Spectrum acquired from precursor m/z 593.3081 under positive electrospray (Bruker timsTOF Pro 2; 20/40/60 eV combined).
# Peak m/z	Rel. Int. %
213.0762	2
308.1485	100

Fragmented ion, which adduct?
[2M+Na]+
So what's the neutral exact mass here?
285.1590
Molecular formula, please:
C15H19N5O
Any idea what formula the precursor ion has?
C30H38N10NaO2+
Which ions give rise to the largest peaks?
308.1485 C15H19N5NaO+
Groups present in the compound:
secondary amine, pyridine, pyrrolidine
Give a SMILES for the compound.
CN(C)c1ccc(-c2noc(C34CCC3CNC4)n2)nc1
Which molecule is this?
rac-6-{5-[(1R,5R)-3-azabicyclo[3.2.0]heptan-1-yl]-1,2,4-oxadiazol-3-yl}-N,N-dimethylpyridin-3-amine
